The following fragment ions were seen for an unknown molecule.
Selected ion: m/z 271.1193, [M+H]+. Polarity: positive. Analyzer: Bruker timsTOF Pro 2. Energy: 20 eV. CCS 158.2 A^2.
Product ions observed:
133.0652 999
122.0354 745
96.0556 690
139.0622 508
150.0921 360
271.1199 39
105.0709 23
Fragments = 150.0921 C9H12NO+; 139.0622 C5H7N4O+; 133.0652 C9H9O+; 122.0354 C5H4N3O+; 96.0556 C4H6N3+
Formula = C14H14N4O2
Smiles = c1ccc2c(c1)C(NC(=O)Nc1cccnn1)C(O)C2
